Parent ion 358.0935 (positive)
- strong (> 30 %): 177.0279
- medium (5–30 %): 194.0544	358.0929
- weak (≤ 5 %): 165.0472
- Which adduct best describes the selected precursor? [M+H]+
- MONOISOTOPIC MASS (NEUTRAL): 357.0856
- What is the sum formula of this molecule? C16H15ClF3N3O
- Can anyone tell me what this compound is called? N-{[1-(3-chlorophenyl)cyclopropyl]methyl}-1-(2,2,2-trifluoroethyl)-1H-pyrazole-4-carboxamide
- Can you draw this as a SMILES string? O=C(NCC1(c2cccc(Cl)c2)CC1)c1cnn(CC(F)(F)F)c1
- Instrument: Bruker timsTOF Pro 2
- Energy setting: 20 eV
- Collision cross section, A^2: 179.3
